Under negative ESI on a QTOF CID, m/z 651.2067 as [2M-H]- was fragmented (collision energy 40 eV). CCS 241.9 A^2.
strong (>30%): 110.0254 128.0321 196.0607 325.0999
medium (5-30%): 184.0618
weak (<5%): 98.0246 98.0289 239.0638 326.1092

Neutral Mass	326.1078
Formula	C15H16F2N2O4
Rdbe	8
Groups	carboxylic acid; amide; lactam; benzene ring; aryl fluoride
Smiles	O=C(O)CCCNC(=O)C1CC(=O)N(c2cc(F)cc(F)c2)C1
